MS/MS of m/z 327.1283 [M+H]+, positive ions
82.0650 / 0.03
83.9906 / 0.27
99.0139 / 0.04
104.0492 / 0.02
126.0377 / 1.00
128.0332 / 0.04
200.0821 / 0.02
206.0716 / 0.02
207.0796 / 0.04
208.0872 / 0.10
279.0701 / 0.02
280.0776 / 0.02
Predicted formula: C17H18N4OS. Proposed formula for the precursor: C17H19N4OS+. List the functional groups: amide, benzene ring, imidazole, thiazole. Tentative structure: CCCc1ncc(C(=O)Nc2ccccc2-c2nc(C)c[nH]2)s1. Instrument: Bruker timsTOF Pro 2. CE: 60 eV. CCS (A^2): 182.3.
